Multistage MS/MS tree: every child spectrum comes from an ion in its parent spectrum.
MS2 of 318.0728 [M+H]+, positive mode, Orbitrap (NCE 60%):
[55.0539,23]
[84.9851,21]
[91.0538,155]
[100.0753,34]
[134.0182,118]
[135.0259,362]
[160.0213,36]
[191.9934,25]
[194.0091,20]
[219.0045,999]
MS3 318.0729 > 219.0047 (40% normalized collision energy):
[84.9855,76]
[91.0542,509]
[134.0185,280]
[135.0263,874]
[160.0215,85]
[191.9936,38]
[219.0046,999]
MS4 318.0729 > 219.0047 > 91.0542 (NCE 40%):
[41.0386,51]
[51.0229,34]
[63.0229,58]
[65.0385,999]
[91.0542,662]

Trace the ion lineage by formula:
C15H16N3OS2+ -(C5H9NO)-> C10H7N2S2+
Question: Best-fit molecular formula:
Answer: C15H15N3OS2
Question: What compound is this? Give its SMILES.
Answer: O=C(NC(=S)Nc1nc(-c2ccccc2)cs1)C1CCC1
